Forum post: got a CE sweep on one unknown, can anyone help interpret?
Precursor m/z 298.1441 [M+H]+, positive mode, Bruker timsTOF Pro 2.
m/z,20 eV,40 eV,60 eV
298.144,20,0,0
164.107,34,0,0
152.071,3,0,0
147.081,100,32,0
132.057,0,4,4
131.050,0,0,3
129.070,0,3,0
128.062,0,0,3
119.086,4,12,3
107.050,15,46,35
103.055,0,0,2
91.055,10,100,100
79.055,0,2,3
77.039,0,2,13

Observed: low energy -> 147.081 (C10H11O+) base peak; high energy -> 91.055 (C7H7+) base peak.
What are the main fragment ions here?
164.107 C10H14NO+, 147.081 C10H11O+, 119.086 C9H11+, 107.050 C7H7O+, 91.055 C7H7+, 77.039 C6H5+
What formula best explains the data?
C18H19NO3
Top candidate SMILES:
c1ccc2c(c1)OCC2C(C)NC(=O)Cc1ccc(O)cc1
